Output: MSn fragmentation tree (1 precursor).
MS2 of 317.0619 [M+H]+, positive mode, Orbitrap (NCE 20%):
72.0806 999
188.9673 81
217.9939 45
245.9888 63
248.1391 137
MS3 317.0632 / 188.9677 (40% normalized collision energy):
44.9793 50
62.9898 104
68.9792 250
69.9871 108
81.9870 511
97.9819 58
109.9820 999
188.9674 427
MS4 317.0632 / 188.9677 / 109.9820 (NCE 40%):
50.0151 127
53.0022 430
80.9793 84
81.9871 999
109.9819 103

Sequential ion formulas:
C12H17N2O4S2+, minus C6H12N2O gives C6H5O3S2+, minus CH3O2S gives C5H2OS+
{"formula": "C12H16N2O4S2", "smiles": "CS(=O)(=O)c1cc(C(=O)NCC(=O)N2CCCC2)cs1"}
